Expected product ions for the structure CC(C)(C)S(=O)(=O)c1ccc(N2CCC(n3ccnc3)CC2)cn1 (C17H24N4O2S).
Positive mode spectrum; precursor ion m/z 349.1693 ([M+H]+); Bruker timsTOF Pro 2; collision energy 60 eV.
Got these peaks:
strong (>30%): 78.0338 105.0451 107.0607 119.0608 133.0766 161.1080
medium (5-30%): 80.0492 92.0497 93.0572 95.0608 106.0654 116.0500 117.0575 120.0677 131.0605 132.0681 145.0765 146.0837 153.0127 159.0920
